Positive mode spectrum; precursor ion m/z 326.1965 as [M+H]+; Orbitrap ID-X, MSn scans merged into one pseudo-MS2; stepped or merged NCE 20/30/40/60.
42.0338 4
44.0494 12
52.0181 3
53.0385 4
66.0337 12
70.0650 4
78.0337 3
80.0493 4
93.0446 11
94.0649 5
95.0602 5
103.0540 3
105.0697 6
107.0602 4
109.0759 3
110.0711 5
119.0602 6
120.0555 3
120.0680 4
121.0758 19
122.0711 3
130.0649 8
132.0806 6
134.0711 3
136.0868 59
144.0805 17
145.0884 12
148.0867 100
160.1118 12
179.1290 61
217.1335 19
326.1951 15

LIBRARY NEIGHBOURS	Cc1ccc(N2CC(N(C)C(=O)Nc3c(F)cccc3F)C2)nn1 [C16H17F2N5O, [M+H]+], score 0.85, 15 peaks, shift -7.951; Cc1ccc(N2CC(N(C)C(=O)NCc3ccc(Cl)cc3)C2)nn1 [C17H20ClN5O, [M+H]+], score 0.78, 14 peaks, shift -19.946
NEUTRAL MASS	325.1903
CANDIDATE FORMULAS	C17H27NO5 (+0.9 ppm), C10H27N7O3S (-1.2 ppm), C18H31NS2 (-1.7 ppm), C18H23N5O (-3.2 ppm), C12H28ClN5O3 (+3.6 ppm); 10 CHNOPSFCl formulas within 5 ppm
FORMULA	C18H23N5O
SMILES	Cc1cc(C)cc(NC(=O)N(C)C2CN(c3ccc(C)nn3)C2)c1
NAME	1-(3,5-dimethylphenyl)-3-methyl-3-[1-(6-methylpyridazin-3-yl)azetidin-3-yl]urea
